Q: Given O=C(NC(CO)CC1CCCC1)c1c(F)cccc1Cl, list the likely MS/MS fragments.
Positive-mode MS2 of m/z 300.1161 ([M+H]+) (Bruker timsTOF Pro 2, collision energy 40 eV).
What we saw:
mass_to_charge = np.array([156.9856,174.0123,128.9906,67.0542])
i = np.array([100,9,9,4])
ion = ["C7H3ClFO+","C7H6ClFNO+","C6H3ClF+","C5H7+"]
CCS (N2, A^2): 167.3
